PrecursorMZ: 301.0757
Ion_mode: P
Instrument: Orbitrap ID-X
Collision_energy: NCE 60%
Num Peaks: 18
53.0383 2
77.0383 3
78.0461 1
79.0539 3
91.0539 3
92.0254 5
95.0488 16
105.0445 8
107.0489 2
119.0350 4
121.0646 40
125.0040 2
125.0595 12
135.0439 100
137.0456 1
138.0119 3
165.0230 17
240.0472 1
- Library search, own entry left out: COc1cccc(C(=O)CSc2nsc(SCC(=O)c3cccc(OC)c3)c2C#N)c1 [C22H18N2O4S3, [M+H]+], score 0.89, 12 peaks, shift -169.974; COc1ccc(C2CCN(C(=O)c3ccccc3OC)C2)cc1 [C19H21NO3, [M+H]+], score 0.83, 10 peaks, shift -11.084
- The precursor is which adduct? [M+H]+
- So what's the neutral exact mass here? 300.0681
- Based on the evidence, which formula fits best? C14H12N4O2S
- Give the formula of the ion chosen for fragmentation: C14H13N4O2S+
- Which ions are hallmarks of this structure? 135.0439 = methylenedioxybenzyl or methoxybenzoyl, 77.0383 = phenyl
- What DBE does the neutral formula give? 11
- Proposed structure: COc1ccc(C(=O)CSc2ncnc3nc[nH]c23)cc1
